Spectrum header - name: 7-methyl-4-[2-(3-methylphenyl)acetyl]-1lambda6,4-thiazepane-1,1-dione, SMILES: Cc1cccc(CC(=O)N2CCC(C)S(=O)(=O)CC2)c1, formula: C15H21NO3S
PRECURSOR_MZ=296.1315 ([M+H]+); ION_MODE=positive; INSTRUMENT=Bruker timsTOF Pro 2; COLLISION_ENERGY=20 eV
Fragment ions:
strong (>30%): 105.070 164.075 296.132
medium (5-30%): 268.136 166.070
